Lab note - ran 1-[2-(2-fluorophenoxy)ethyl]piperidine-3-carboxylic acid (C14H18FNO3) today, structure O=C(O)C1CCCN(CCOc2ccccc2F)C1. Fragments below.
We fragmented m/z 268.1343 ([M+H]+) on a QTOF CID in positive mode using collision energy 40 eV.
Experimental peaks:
mz,intensity,formula
83.074,640,C5H9N+
84.082,678,C5H10N+
96.081,459,C6H10N+
110.097,999,C7H12N+
139.056,334,C8H8FO+
156.103,480,C8H14NO2+
182.098,364,C10H13FNO+
222.130,497,C13H17FNO+
Collision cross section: 158.9
